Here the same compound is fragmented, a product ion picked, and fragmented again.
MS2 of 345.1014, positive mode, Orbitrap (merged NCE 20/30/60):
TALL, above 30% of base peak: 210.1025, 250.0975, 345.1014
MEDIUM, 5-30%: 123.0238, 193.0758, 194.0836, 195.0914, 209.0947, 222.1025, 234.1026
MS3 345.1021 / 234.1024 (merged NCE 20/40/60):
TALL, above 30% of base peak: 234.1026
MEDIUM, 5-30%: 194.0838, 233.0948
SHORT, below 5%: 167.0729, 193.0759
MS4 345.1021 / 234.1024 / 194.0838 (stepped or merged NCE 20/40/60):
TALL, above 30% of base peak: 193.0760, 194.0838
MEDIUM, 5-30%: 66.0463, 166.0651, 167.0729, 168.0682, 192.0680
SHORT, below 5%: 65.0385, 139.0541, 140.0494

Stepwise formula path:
C16H17N4O3S+, minus CH5NO3S gives C15H12N3+, minus C2H2N gives C13H10N2+
1. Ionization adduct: [M+H]+
2. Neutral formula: C16H16N4O3S
3. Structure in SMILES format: CNS(=O)(=O)CC(=O)Nc1ccc(-n2ncc3ccccc32)cc1
